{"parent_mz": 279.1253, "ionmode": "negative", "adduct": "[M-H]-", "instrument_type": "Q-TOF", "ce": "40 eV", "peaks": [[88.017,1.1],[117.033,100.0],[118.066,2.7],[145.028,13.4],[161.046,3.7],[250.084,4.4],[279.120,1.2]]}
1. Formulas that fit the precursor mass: C16H16N4O (+0.6 ppm), C16H24S2 (+2.3 ppm), C13H22F2O2S (+6.1 ppm), C12H24O5S (-6.7 ppm); 19 CHNOPSFCl formulas within 10 ppm
2. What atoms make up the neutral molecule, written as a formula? C16H16N4O
3. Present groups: amide, benzene ring, pyridine, pyrazole
4. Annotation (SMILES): CCC(NC(=O)c1cnc2[nH]ncc2c1)c1ccccc1
